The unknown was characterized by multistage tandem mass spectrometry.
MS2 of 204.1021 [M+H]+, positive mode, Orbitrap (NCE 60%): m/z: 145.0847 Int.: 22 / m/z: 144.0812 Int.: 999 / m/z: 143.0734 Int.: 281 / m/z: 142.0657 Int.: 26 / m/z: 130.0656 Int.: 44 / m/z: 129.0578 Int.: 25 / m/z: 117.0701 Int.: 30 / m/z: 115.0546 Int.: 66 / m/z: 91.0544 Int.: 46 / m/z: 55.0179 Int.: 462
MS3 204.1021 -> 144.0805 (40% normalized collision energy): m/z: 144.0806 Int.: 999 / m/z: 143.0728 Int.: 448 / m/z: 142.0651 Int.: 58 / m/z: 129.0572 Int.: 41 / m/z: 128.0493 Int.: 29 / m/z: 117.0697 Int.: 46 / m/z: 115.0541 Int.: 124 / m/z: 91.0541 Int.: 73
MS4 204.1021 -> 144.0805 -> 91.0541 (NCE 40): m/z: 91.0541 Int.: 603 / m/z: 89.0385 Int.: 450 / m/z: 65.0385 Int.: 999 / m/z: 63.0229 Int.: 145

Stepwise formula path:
C12H14NO2+ -(C2H4O2)-> C10H10N+ -(C3H3N)-> C7H7+
Formula: C12H13NO2
Smiles: Cc1cccc2[nH]cc(CCC(=O)O)c12
